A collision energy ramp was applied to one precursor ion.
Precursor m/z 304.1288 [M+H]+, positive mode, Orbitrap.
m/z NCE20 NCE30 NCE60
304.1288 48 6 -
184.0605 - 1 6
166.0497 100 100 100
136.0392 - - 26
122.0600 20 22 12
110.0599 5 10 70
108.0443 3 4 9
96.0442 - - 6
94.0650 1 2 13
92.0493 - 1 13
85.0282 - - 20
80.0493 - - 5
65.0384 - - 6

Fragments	166.0497 C8H8NO3+, 136.0392 C7H6NO2+, 122.0600 C7H8NO+, 110.0599 C6H8NO+, 94.0650 C6H8N+, 92.0493 C6H6N+
Formula	C15H17N3O4
Smiles	COc1ccc(C(=O)NCc2cccnc2OC)c(OC)n1
Name	2,6-DIMETHOXY-N-[(2-METHOXYPYRIDIN-3-YL)METHYL]PYRIDINE-3-CARBOXAMIDE
